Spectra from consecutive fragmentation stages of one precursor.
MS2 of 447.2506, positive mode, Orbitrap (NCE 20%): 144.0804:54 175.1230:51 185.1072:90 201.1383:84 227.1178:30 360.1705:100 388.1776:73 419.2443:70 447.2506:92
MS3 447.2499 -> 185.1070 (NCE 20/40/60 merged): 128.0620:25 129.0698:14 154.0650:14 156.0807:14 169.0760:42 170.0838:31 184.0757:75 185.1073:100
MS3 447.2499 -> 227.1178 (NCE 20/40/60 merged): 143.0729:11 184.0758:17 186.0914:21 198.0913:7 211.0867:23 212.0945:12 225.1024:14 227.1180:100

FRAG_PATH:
C25H31N6O2+ -(C13H18N4O2)-> C12H13N2+
Give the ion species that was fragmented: [M+H]+
What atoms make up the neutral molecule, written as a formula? C25H30N6O2
What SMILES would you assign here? Cc1cc(C(=O)NC(C)C)ccc1NC(=O)c1nnn(-c2cccc3c2CCN(C)C3)c1C
